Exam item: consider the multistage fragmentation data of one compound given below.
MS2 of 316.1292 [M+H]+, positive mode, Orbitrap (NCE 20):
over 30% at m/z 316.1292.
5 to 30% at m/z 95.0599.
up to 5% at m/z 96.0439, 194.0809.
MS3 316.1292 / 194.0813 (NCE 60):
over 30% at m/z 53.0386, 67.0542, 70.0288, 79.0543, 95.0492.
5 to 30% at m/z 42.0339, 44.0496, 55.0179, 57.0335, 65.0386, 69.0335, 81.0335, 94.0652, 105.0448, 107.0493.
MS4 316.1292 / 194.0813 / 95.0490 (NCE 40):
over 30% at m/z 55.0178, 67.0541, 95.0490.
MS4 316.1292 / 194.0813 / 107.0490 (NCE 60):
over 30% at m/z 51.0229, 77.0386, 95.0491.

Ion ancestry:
C16H18N3O4+, minus C6H6N2O gives C10H12NO3+, minus C4H5NO2 gives C6H7O+
C16H18N3O4+, minus C6H6N2O gives C10H12NO3+, minus C3H5NO2 gives C7H7O+
- Anyone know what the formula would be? C16H17N3O4
- Inferred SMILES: CC(C(=O)Nc1ccncc1)N1C(=O)C2C3CCC(O3)C2C1=O
